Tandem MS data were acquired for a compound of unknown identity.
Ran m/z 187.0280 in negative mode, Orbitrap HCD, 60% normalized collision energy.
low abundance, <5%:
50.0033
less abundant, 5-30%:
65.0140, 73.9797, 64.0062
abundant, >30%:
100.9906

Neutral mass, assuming [M-H]-: 187.0280 + 1.0073 = 188.0353 Da.
Mass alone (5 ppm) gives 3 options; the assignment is C7H9ClN2O2, error +0.1 ppm, RDBE 4.
Fragment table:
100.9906 C3H2ClN2-, loss of C4H6O2
65.0140 C3HN2-, loss of C4H7ClO2
64.0062 C3N2-, loss of C4H8ClO2
50.0033 C3N-, loss of C4H8ClNO2
This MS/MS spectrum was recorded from CCC(C(=O)O)n1cc(Cl)cn1, which has the formula C7H9ClN2O2.
